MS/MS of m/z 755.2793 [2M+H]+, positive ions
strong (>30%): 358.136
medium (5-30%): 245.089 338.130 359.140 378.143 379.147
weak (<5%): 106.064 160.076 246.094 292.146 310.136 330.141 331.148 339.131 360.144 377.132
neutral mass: 377.1351
formula: C19H18F3N3O2
fragments: 378.143 C19H19F3N3O2+, 358.136 C19H18F2N3O2+, 338.130 C19H17FN3O2+, 330.141 C18H18F2N3O+, 106.064 C7H8N+
name: N-{4-[(2-oxo-1-phenylpyrrolidin-3-yl)amino]-3-(trifluoromethyl)phenyl}acetamide
smiles: CC(=O)Nc1ccc(NC2CCN(c3ccccc3)C2=O)c(C(F)(F)F)c1
instrument: Bruker timsTOF Pro 2
collision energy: 40 eV
ccs: 256.0
